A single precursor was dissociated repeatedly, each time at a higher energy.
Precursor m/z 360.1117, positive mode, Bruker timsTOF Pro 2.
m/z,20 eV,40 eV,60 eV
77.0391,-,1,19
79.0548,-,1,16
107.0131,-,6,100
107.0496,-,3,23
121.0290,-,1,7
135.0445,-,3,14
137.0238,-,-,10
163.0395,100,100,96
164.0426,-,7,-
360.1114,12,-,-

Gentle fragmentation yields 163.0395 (C9H7O3+) as the main ion, while stronger fragmentation makes 107.0131 (C6H3O2+) the main ion.
Determine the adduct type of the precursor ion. [M+H]+. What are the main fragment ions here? 163.0395 C9H7O3+; 135.0445 C8H7O2+; 107.0496 C7H7O+; 107.0131 C6H3O2+; 79.0548 C6H7+; 77.0391 C6H5+. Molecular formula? C18H18ClN3O3. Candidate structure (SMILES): O=C(c1cccc2c1OCCO2)N1CCN(c2ccc(Cl)cn2)CC1.
